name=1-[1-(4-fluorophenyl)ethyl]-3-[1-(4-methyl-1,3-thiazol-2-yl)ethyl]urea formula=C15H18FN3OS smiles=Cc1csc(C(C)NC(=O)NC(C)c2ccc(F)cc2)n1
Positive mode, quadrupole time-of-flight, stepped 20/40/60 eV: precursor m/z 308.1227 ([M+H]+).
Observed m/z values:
Tall	126.038
Medium	169.044 143.064 123.061 103.055
Short	186.070 100.022 77.039 73.011
